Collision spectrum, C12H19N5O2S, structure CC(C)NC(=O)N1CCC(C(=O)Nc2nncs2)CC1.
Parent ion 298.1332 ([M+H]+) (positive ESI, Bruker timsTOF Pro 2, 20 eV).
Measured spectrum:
strong (>30%): 112.0766
medium (5-30%): 298.1338 213.0812 239.0603
weak (<5%): 84.0806
